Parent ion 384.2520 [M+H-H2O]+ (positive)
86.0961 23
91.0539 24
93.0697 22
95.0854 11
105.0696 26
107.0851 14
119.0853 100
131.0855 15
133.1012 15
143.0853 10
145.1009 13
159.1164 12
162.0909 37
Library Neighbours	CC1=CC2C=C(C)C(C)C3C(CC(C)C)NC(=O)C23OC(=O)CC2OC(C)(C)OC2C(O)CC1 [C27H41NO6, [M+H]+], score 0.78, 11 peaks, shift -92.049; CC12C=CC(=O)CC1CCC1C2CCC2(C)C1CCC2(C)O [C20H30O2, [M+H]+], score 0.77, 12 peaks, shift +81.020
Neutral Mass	401.2566
Candidate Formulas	C14H37Cl2N9 (+1.0 ppm), C22H34F3NO2 (+2.8 ppm), C24H35NO4 (-3.3 ppm), C16H36FN3O7 (+3.9 ppm); 18 CHNOPSFCl formulas within 5 ppm
Formula	C24H35NO4
Fragments	107.0851 C8H11+, 86.0961 C5H12N+
Smiles	CC1=CC2C=C(C)C(C)C3C(CC(C)C)NC(=O)C23OC(=O)C=CCC(O)CC1
Instrument	Orbitrap ID-X
Collision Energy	60% (normalized)
